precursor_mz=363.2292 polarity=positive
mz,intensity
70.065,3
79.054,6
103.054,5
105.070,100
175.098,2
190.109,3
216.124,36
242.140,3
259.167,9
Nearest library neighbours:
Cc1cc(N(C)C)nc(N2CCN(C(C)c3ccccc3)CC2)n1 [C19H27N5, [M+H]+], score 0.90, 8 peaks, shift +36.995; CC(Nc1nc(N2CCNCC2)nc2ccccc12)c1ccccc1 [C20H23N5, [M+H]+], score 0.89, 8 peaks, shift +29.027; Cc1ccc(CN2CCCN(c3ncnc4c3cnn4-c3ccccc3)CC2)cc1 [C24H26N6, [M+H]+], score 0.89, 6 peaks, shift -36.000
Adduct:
[M+H]+
Formulas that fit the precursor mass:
C21H26N6 (+0.1 ppm), C19H35ClO4 (-1.3 ppm), C20H30F4O (-3.7 ppm), C20H31ClN4 (-5.0 ppm); 16 CHNOPSFCl formulas within 5 ppm
Neutral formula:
C21H26N6
Propose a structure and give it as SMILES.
Cc1cc(C)n(-c2cc(N3CCN(C(C)c4ccccc4)CC3)ncn2)n1
Instrument:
Orbitrap ID-X
Collision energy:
NCE 60%
